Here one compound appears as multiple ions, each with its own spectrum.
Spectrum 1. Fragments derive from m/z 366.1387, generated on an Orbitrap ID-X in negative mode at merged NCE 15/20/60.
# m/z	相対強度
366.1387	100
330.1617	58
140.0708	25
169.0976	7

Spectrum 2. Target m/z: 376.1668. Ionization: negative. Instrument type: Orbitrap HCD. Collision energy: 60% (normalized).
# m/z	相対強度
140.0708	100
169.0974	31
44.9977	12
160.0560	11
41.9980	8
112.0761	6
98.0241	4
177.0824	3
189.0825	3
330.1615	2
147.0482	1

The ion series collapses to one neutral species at 331.1693 from 366.1387 as [M+Cl]-; 331.1686 from 376.1668 as [M+HCOO]-.
FORMULA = C18H22FN3O2
FRAGMENTS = from the [M+HCOO]- precursor, 169.0974 C8H13N2O2-, 160.0560 C10H7FN-, 140.0708 C7H10NO2-, 112.0761 C6H10NO-, 41.9980 CNO-
SMILES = CC(C)NC(=O)C1CC(=O)N(CCc2c[nH]c3ccc(F)cc23)C1
